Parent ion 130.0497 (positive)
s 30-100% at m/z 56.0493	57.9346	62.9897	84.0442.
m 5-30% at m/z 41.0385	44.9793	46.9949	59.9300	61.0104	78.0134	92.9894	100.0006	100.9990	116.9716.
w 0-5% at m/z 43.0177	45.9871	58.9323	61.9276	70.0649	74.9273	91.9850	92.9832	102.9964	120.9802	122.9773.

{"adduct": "[M+H-H2O]+", "candidate_formulas": "C5H9NO4 (-1.2 ppm)", "formula": "C5H9NO4", "instrument": "Orbitrap ID-X", "collision_energy": "NCE 60%"}
